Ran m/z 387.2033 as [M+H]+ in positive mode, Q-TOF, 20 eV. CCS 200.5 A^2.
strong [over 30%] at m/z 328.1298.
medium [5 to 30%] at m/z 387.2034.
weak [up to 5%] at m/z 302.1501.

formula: C20H26N4O4
fragments: 328.1298 C17H18N3O4+; 302.1501 C16H20N3O3+
groups: amide; phenol; benzene ring; pyrazole
smiles: C1(CNC(=O)COc2ccc(O)cc2)CCn2ncc(C(=O)NC(C)C)c2C1
